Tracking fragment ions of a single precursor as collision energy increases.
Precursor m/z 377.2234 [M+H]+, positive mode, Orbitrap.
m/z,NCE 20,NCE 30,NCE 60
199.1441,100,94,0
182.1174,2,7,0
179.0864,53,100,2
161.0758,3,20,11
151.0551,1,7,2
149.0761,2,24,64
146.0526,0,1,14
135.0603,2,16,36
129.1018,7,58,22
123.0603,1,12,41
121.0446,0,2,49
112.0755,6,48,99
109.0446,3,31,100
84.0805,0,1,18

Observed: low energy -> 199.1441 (C10H19N2O2+) base peak; high energy -> 109.0446 (C7H6F+) base peak.
FRAGMENTS: 199.1441 C10H19N2O2+; 179.0864 C11H12FO+; 161.0758 C11H10F+; 149.0761 C10H10F+; 146.0526 C10H7F+; 135.0603 C9H8F+; 129.1018 C6H13N2O+; 123.0603 C8H8F+
FORMULA: C21H29FN2O3
SMILES: CC(C)C(=O)N1CCC(C(=O)NC2(c3ccc(F)cc3)CCOCC2)CC1
